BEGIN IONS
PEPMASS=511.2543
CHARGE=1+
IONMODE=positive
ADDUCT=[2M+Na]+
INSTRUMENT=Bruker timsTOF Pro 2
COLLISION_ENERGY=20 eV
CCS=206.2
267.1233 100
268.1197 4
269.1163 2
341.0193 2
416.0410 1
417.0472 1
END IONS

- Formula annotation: C13H16N4O
